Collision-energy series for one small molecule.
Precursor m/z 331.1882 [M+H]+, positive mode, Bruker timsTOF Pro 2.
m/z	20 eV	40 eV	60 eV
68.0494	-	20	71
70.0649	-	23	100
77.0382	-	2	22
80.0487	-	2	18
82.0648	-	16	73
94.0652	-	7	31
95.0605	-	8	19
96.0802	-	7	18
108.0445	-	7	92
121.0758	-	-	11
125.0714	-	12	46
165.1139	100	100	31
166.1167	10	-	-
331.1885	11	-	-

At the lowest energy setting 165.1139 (C8H13N4+) is the base peak; at the highest, 70.0649 (C4H8N+) is.
Main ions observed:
165.1139 C8H13N4+, 125.0714 C6H9N2O+, 121.0758 C7H9N2+, 108.0445 C6H6NO+, 95.0605 C5H7N2+, 94.0652 C6H8N+, 82.0648 C5H8N+, 80.0487 C5H6N+
Give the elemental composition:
C16H22N6O2
Enter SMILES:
CC(=O)NCc1cc(OC2CCN(Cc3cn(C)nn3)C2)ccn1
